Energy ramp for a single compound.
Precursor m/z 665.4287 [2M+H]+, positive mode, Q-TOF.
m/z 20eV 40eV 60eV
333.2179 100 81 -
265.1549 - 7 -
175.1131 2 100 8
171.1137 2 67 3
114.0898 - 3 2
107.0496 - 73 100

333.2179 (C19H29N2O3+) dominates at low energy and 107.0496 (C7H7O+) at high energy.
What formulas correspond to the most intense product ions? 333.2179 C19H29N2O3+; 175.1131 C12H15O+; 171.1137 C8H15N2O2+; 107.0496 C7H7O+. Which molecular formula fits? C19H28N2O3. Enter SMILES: O=C(NCc1ccc(OC2CCCC2)cc1)NC1CCC(O)CC1.
